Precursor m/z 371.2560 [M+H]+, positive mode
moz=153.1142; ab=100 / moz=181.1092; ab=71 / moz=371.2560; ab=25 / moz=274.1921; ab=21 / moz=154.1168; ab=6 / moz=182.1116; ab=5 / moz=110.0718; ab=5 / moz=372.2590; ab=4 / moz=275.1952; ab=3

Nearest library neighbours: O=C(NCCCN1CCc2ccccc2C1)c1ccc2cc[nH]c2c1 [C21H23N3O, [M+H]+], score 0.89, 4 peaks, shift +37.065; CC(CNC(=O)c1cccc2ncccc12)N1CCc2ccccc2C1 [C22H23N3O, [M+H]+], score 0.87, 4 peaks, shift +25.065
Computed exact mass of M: 370.2481
Formulas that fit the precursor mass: C20H30N6O (+1.7 ppm), C22H36F2S (-5.0 ppm), C15H30F4N6 (+5.2 ppm), C19H34N2O5 (+5.3 ppm), C14H35ClN6O3 (+7.6 ppm); 27 CHNOPSFCl formulas within 10 ppm
Neutral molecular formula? C20H30N6O
Which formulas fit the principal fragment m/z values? 274.1921 C16H24N3O+, 181.1092 C8H13N4O+, 153.1142 C7H13N4+
In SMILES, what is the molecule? Cc1cccc(N2CCN(C(=O)CN(C)Cc3nnc(C)n3C)CC2)c1C
Instrument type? Bruker timsTOF Pro 2
CE: 20 eV
CCS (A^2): 201.8
